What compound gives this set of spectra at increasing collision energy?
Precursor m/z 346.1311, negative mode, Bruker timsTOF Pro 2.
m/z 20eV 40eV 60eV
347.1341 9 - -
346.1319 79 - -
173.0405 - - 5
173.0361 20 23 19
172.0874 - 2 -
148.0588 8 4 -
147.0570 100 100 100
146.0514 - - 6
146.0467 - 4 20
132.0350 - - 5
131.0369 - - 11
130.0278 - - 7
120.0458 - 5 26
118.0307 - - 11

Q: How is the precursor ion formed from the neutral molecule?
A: [M-H]-
Q: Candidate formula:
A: C19H17N5O2
Q: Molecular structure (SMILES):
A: Cc1cn(-c2ccccc2)nc1NC(=O)Nc1ccc2c(c1)CC(=O)N2
